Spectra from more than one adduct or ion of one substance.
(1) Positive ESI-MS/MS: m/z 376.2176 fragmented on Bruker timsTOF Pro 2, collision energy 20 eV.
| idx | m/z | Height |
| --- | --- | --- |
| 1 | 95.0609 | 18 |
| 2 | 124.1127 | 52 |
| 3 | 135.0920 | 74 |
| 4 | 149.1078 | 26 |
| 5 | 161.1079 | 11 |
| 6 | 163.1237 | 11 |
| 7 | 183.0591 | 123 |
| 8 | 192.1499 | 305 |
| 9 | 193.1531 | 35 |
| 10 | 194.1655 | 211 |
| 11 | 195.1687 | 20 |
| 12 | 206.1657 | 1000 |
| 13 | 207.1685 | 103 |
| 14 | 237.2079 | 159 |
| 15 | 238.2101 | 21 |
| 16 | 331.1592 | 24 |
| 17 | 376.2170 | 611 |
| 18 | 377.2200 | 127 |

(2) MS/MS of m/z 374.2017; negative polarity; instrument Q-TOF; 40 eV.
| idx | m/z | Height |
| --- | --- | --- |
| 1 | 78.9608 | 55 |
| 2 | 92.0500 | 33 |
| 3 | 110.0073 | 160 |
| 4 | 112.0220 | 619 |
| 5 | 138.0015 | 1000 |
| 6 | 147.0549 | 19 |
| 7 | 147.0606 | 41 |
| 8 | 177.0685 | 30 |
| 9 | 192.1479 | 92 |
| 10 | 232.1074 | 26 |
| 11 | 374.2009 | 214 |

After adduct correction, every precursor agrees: 375.2103 from 376.2176 as [M+H]+; 375.2090 from 374.2017 as [M-H]-.
Identify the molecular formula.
C19H29N5OS
Interpreted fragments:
from the [M+H]+ precursor, 237.2079 C13H25N4+; 206.1657 C12H20N3+; 194.1655 C11H20N3+; 192.1499 C11H18N3+; 183.0591 C8H11N2OS+
Connectivity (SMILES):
CCN1CCCC(CN(C)C(=O)Nc2cscc2C)C1c1cnn(C)c1
What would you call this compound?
1-{[(2R,3S)-1-ethyl-2-(1-methyl-1H-pyrazol-4-yl)piperidin-3-yl]methyl}-1-methyl-3-(4-methylthiophen-3-yl)urea
